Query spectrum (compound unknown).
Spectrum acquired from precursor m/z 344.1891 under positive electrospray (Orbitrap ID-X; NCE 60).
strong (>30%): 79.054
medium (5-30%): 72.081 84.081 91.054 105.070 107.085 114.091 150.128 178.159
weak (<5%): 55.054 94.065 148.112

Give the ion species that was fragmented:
[M+H]+
Identify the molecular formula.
C17H29NO4S
Proposed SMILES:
O=S(=O)(CC(=O)N1CC(C)(C)OC2(CC3CCC2C3)C1)C(C)C
